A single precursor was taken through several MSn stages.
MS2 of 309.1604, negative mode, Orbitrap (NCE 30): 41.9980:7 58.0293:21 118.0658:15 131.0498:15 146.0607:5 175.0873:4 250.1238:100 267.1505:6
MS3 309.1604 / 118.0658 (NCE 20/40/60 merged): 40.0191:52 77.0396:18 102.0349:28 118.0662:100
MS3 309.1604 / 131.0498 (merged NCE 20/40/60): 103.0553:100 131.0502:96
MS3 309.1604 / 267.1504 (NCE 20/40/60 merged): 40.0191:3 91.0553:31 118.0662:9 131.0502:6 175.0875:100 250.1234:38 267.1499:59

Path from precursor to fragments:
C19H21N2O2-, minus C11H13NO2 gives C8H8N-
C19H21N2O2-, minus C10H14N2O gives C9H7O-
C19H21N2O2-, minus C2H2O gives C17H19N2O-
{"adduct": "[M-H]-", "formula": "C19H22N2O2", "smiles": "CC(=O)NC(Cc1ccccc1)C(=O)NC(C)c1ccccc1", "name": "2-(acetylamino)-3-phenyl-N-(1-phenylethyl)propanamide"}
